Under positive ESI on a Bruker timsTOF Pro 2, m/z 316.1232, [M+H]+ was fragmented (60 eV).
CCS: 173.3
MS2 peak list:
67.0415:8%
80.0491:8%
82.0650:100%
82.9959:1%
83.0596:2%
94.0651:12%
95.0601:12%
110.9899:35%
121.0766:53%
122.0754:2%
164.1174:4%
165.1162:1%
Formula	C15H17N5OS
Smiles	c1nn(C2CN(C(C)c3nnc(-c4cccs4)o3)C2)cc1C
